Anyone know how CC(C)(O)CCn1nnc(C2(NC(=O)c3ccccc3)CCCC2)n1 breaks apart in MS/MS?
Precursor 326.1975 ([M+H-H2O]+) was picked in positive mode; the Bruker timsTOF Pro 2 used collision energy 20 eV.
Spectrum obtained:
81.0702|15%
93.0704|9%
105.0342|11% "C7H5O+"
107.0861|8%
122.0605|12% "C7H8NO+"
137.0830|33% "C6H9N4+"
205.1451|100% "C11H17N4+"
326.1965|14% "C18H24N5O+"
